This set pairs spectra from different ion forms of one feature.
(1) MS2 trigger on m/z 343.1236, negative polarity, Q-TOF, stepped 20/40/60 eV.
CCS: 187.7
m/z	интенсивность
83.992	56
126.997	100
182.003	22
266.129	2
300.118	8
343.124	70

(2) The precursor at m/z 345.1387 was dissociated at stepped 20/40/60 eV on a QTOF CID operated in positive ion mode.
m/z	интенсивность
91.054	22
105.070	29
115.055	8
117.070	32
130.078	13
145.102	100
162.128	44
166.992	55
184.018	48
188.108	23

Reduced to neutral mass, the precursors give 344.1309 from 343.1236 as [M-H]-, 344.1314 from 345.1387 as [M+H]+.
{"formula": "C17H20N4O2S", "fragments": "from the [M+H]+ precursor, 166.992 C6H3N2O2S+; 162.128 C11H16N+; 145.102 C11H13+; 117.070 C9H9+; 105.070 C8H9+", "smiles": "CCC1Cc2ccccc2CN1C(=O)NCc1nc(C(N)=O)cs1", "name": "N-[(4-carbamoyl-1,3-thiazol-2-yl)methyl]-3-ethyl-1,2,3,4-tetrahydroisoquinoline-2-carboxamide"}
